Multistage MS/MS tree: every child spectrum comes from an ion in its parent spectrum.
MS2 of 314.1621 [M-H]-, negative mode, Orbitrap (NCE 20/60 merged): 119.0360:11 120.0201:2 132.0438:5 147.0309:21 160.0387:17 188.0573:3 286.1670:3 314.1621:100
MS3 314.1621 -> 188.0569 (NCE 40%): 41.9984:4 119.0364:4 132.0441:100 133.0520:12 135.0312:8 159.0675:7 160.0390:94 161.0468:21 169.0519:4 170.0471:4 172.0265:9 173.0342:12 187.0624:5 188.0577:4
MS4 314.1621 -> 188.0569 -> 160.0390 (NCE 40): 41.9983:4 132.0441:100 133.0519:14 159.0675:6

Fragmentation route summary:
C16H20N5O2- -(C8H14O)-> C8H6N5O- -(CH2N)-> C7H4N4O-
Which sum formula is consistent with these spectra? C16H21N5O2. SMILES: CC(C)(C)C1CCN(C(=O)c2nc3cncnc3[nH]c2=O)CC1.
